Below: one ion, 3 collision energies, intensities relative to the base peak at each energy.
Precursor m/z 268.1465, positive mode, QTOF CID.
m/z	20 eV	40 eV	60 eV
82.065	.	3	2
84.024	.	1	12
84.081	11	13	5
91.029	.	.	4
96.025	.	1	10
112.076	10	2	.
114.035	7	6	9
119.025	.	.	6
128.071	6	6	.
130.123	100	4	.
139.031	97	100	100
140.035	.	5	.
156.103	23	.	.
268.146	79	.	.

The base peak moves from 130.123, C7H16NO+, at the lowest energy to 139.031, C6H4FN2O+, at the highest.
What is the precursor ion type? [M+H]+. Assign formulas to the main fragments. 156.103 C8H14NO2+, 139.031 C6H4FN2O+, 130.123 C7H16NO+, 84.081 C5H10N+. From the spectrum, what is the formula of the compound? C13H18FN3O2. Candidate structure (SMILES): CCOCC1CCN(C(=O)Nc2ccncc2F)C1.
